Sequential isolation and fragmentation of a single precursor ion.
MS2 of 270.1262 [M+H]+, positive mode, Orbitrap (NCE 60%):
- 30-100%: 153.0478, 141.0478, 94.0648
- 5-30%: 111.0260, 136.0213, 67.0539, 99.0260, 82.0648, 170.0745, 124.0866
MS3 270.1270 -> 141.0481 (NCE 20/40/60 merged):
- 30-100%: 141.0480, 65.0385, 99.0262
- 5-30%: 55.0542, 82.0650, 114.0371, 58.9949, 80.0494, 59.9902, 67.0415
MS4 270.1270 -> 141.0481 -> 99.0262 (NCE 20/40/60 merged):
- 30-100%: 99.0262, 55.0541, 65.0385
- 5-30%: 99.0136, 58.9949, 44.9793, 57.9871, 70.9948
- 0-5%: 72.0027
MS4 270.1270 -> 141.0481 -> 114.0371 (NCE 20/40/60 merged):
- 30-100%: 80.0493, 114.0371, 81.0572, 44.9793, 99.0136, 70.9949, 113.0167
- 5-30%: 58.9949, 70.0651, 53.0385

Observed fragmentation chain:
C12H20N3O2S+ -(C6H11NO2)-> C6H9N2S+ -(CH2N2)-> C5H7S+
C12H20N3O2S+ -(C6H11NO2)-> C6H9N2S+ -(CHN)-> C5H8NS+
{"formula": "C12H19N3O2S", "smiles": "CC(C)(C)OC(=O)N1CCCC1c1csc(N)n1"}
